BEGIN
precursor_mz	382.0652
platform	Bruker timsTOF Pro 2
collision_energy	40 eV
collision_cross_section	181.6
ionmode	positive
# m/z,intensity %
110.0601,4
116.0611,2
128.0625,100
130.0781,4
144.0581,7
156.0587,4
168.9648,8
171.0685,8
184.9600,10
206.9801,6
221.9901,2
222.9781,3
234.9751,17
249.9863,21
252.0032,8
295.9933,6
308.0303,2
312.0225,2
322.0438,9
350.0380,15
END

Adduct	[M+H]+
Neutral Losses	CH4O (methanol) to 350.0380
Formula	C17H20BrNO4
Rdbe	8
Groups	carboxylic acid, amide, methoxy, benzene ring, pyrrolidine, aryl bromide
Smiles	COC(C(=O)N1CC(C(=O)O)C(c2ccc(Br)cc2)C1)C1CC1
